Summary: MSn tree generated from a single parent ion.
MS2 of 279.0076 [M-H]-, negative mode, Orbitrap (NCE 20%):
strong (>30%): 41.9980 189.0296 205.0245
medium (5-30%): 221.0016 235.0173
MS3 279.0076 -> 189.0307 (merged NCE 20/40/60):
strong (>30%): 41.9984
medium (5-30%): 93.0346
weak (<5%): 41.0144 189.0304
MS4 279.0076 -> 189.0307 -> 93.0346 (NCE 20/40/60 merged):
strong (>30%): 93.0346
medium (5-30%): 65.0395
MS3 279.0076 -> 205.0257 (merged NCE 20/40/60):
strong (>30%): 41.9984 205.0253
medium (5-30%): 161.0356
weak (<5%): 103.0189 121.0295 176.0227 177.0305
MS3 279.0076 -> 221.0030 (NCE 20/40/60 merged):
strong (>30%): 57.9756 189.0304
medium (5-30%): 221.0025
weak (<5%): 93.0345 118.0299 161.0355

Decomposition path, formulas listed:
C11H7N2O5S- -(C2H2O2S)-> C9H5N2O3- -(C3N2O2)-> C6H5O-
C11H7N2O5S- -(C2H2O2)-> C9H5N2O3S-
Q: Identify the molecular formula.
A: C11H8N2O5S
Q: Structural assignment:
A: O=C(O)CSc1nnc(-c2ccc3c(c2)OCO3)o1
